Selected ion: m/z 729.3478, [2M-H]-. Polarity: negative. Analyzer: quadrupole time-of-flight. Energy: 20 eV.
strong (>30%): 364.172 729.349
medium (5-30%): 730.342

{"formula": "C18H27N3O3S", "rdbe": "7"}
